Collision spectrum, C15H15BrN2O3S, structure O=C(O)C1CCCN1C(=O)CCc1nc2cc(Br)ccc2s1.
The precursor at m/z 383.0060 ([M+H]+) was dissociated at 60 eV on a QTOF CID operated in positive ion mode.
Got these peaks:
{135.0143, 0.18}
{147.0142, 0.65}
{160.0217, 0.27}
{161.0293, 1.00}
{225.9320, 0.65}
{239.9489, 0.64}
CCS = 178.0
